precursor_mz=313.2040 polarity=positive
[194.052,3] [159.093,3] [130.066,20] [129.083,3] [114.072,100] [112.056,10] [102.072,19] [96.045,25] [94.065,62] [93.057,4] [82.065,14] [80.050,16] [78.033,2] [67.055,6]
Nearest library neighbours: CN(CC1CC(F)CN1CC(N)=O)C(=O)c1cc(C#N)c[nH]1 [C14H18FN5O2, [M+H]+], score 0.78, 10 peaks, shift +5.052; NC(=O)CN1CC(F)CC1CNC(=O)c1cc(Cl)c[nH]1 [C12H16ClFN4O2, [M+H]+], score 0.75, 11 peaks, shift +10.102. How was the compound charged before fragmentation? [M+H]+. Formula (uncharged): C15H25FN4O2. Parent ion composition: C15H26FN4O2+. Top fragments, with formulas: 114.072 C6H9FN+; 96.045 C5H6NO+; 94.065 C6H8N+. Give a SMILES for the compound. CCc1noc(C)c1CN(C)CC1CC(F)CN1CC(N)=O. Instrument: Bruker timsTOF Pro 2. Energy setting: 60 eV. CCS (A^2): 166.1.
